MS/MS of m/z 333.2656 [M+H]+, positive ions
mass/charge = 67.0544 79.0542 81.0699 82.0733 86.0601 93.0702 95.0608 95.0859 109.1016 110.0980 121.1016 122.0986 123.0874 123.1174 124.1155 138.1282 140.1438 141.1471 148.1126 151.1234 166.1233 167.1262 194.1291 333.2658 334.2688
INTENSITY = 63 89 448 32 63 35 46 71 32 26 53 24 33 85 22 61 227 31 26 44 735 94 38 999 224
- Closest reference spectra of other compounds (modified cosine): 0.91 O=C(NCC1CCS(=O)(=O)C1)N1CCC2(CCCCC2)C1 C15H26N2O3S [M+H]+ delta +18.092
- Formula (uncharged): C19H32N4O
- Annotate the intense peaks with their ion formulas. 166.1233 C10H16NO+, 140.1438 C9H18N+, 123.1174 C9H15+, 81.0699 C6H9+, 79.0542 C6H7+
- What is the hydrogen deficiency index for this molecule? 6
- Translate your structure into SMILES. CC(C)C(CNC(=O)N1CCC2(CCCCC2)C1)c1ccnn1C
- Instrument: Bruker timsTOF Pro 2
- Collision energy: 20/40/60 eV combined
- CCS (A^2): 188.9
